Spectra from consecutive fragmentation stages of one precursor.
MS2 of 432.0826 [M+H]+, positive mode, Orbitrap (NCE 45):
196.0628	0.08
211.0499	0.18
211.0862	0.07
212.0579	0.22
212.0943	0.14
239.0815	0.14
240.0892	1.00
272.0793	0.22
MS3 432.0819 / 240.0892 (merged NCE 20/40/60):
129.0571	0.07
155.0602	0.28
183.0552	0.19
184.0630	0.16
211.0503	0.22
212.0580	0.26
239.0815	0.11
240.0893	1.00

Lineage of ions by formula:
C20H16F2N3O4S+, minus C6H4F2NO2S gives C14H12N2O2+
Q: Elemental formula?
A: C20H15F2N3O4S
Q: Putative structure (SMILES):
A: CCN1C(=O)c2cc(S(=O)(=O)Nc3cc(F)ccc3F)ccc2Oc2cccnc21
